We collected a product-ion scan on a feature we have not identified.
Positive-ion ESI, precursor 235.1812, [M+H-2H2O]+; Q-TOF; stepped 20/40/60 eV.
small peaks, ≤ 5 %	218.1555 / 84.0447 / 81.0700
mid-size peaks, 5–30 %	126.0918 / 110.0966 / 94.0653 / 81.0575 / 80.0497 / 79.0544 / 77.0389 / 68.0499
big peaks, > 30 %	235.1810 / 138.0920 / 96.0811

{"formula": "C14H26N2O3", "smiles": "CCCN(CC(=O)O)C(=O)C(C)N1CCCCCC1", "name": "2-[2-(azepan-1-yl)-N-propylpropanamido]acetic acid"}
